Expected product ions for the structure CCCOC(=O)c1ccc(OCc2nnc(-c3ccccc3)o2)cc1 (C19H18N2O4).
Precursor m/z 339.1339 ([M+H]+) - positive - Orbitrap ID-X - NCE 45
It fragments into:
moderate, 5–30 %:
91.0538, 124.0517, 130.0651, 155.0701, 173.0711
major, > 30 %:
158.0599, 165.0546, 339.1351
